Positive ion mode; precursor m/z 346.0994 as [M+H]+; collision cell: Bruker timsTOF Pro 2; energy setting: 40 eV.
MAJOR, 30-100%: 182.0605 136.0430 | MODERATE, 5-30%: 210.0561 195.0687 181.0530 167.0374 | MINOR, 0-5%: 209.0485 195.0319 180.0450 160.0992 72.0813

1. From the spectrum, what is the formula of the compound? C14H20ClN3O3S
2. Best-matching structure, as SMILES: CCS(=O)(=O)N(C)CC(=O)N1CCN(C)c2ccc(Cl)cc21
